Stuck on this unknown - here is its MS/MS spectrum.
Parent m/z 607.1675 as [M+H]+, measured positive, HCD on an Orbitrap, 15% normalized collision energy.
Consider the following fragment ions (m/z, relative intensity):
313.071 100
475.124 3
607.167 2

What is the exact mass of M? 606.1585. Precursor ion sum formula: C28H31O15+. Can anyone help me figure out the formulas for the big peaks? 313.071 C17H13O6+. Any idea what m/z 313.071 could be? C17H13O6+. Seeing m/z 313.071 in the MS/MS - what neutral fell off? C11H18O9. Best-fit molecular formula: C28H30O15. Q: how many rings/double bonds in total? 14. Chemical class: Phenylpropanoids and polyketides > Isoflavonoids > Isoflavonoid O-glycosides. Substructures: alcohol, methoxy, glycoside, benzene ring. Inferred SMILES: COc1cc2c(=O)c(-c3ccc4c(c3)OCO4)coc2cc1OC1OC(COC2OCC(O)(CO)C2O)C(O)C(O)C1O.
